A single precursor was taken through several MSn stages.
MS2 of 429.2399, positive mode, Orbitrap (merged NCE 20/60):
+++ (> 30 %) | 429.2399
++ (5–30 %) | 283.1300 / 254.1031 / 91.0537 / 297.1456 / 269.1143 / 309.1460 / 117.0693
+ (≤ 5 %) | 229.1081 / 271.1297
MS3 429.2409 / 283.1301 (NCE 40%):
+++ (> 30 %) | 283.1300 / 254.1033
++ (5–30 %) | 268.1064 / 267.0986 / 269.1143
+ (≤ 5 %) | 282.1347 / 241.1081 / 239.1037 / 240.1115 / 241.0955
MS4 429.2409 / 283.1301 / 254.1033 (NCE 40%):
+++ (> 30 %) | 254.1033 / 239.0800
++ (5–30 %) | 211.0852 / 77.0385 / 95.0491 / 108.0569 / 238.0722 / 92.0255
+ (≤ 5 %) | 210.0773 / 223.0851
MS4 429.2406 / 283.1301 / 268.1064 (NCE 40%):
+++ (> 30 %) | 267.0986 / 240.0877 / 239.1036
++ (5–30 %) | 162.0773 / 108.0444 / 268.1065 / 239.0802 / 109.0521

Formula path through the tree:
C25H29N6O+, minus C11H14 gives C14H15N6O+, minus CH3N gives C13H12N5O+
C25H29N6O+, minus C11H14 gives C14H15N6O+, minus CH3 gives C13H12N6O+
Precursor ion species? [M+H]+. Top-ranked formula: C25H28N6O. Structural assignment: COc1ccc(Nc2nc(N3CCC(Cc4ccccc4)CC3)nc3c2cnn3C)cc1. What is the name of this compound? 6-(4-benzylpiperidin-1-yl)-N-(4-methoxyphenyl)-1-methyl-1H-pyrazolo[3,4-d]pyrimidin-4-amine.
